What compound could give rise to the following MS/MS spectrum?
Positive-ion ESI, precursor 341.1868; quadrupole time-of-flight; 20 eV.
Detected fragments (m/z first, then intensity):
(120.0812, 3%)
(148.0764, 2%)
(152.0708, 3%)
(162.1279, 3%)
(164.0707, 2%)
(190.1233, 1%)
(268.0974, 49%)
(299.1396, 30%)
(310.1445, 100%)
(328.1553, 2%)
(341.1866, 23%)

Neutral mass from [M+H]+: 341.1868 - 1.0073 = 340.1795 Da.
Within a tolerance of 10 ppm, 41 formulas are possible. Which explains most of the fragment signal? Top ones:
C20H24N2O3 +2.4 ppm, 99%
C15H25ClN6O +5.0 ppm, 99%
C14H25N6O2P +5.5 ppm, 99%
C13H21FN8O2 +7.0 ppm, 99%
Tie-break: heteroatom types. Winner C20H24N2O3 (+2.4 ppm, RDBE 10); runner-up C15H25ClN6O needs more element kinds.
Candidate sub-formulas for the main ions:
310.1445 C19H20NO3+, loss of methylamine (CH5N)
299.1396 C17H19N2O3+, loss of propene (C3H6)
268.0974 C16H14NO3+, loss of C4H11N
162.1279 C11H16N+, loss of C9H9NO3
Putative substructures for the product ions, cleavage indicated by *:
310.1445 *C(=O)c1cccc(OCC(=O)N(c2ccccc2C)C(C)C)c1
299.1396 *N(C(=O)COc1cccc(C(=O)NC)c1)c1ccccc1C
268.0974 *C(=O)c1cccc(OCC(=O)N(*)c2ccccc2C)c1
Pretty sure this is N-methyl-3-{[(2-methylphenyl)(propan-2-yl)carbamoyl]methoxy}benzamide, C20H24N2O3, SMILES CNC(=O)c1cccc(OCC(=O)N(c2ccccc2C)C(C)C)c1.
